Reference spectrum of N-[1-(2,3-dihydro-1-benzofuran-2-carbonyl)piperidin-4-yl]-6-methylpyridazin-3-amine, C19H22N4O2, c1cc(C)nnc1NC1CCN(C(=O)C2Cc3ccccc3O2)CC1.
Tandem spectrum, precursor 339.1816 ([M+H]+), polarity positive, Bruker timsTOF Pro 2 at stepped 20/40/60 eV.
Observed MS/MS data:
- HIGH (> 30 %): 91.0544, 339.1819
- MID (5–30 %): 84.0808, 110.0712, 119.0495
- LOW (≤ 5 %): 122.0721, 230.1177
CCS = 172.5
